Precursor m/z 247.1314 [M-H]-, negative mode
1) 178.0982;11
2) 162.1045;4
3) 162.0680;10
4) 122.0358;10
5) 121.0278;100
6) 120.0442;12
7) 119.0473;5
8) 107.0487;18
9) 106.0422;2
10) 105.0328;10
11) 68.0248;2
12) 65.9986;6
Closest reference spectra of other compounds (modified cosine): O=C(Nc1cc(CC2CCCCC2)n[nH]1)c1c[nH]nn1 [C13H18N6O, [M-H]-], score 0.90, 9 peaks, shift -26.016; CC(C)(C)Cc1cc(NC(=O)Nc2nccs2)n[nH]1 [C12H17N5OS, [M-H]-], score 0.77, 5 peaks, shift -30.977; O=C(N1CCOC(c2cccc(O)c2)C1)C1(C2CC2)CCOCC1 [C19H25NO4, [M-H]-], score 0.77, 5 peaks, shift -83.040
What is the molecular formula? C11H16N6O
Write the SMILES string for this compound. CC(C)(C)Cc1cc(NC(=O)c2c[nH]nn2)[nH]n1
MS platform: Bruker timsTOF Pro 2
Which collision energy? 60 eV
CCS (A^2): 164.0
